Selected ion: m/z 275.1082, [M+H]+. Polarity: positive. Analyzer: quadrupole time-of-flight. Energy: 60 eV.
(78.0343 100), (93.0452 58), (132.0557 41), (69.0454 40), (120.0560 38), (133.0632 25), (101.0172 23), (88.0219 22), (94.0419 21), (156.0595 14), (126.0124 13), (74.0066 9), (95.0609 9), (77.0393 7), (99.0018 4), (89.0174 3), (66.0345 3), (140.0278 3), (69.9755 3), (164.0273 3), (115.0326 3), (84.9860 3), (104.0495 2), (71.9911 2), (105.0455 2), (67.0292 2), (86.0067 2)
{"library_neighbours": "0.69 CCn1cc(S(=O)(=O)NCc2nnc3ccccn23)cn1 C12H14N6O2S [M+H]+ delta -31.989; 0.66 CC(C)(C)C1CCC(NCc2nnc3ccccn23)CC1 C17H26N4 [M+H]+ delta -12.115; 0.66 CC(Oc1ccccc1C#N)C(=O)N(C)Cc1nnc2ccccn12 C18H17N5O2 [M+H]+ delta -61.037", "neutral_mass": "274.1001", "candidate_formulas": "C13H20Cl2N2 (+2.1 ppm), C12H14N6S (+3.1 ppm), C11H15F5O2 (+6.2 ppm), C8H20ClFN4OS (-7.7 ppm); 31 CHNOPSFCl formulas within 10 ppm", "formula": "C12H14N6S", "precursor_ion": "C12H15N6S+", "fragments": "133.0632 C7H7N3+, 132.0557 C7H6N3+, 120.0560 C6H6N3+", "groups": "pyridine", "smiles": "CCc1nsc(N(C)Cc2nnc3ccccn23)n1"}
